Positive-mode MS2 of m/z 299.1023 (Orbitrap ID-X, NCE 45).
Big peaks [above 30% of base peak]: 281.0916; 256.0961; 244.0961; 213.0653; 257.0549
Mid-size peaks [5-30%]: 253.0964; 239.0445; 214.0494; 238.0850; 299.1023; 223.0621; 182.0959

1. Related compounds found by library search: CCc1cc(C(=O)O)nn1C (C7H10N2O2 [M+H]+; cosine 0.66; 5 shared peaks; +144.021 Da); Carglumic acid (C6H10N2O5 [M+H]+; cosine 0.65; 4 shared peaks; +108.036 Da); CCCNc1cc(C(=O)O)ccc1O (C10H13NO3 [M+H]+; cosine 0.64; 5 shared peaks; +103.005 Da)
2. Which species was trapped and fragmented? [M+H]+
3. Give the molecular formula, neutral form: C16H14N2O4
4. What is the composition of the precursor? C16H15N2O4+
5. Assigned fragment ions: 281.0916 C16H13N2O3+; 256.0961 C15H14NO3+; 213.0653 C12H9N2O2+
6. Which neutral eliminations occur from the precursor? H2O (water) to 281.0916
7. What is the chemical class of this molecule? Benzopyrans / 1-benzopyrans
8. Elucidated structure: CC(C)c1ccc2oc3nc(N)c(C(=O)O)cc3c(=O)c2c1
9. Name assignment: amlexanox
